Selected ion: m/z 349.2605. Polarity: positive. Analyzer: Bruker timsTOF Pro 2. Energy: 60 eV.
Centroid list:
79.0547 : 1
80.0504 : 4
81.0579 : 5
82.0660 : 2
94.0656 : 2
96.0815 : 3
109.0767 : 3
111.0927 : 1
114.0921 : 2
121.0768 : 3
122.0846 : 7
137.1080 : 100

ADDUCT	[M+H]+
FORMULA	C19H32N4O2
SMILES	C(C1CC1)N(CC1CN(C)CCO1)C(=O)C(C)c1c(C)nn(C)c1C
